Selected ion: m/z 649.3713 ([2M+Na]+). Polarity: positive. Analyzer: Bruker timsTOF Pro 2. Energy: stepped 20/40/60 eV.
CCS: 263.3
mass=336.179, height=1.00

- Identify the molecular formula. C17H23N5O
- Can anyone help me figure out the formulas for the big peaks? 336.179 C17H23N5NaO+
